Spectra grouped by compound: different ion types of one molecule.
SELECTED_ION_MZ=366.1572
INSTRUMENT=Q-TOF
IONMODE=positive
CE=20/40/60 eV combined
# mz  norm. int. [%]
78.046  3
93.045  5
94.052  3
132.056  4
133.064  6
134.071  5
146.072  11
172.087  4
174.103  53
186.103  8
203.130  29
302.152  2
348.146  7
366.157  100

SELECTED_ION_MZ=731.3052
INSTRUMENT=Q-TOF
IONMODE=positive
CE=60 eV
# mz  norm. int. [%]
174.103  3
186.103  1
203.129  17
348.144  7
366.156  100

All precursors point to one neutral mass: 365.1499 from 366.1572 as [M+H]+, 365.1490 from 731.3052 as [2M+H]+.
FORMULA: C19H19N5O3
FRAGMENTS: from the [2M+H]+ precursor, 366.156 C19H20N5O3+, 203.129 C11H15N4+
SMILES: O=C(Cc1ccc([N+](=O)[O-])cc1)N1CCCC(c2nnc3ccccn23)C1
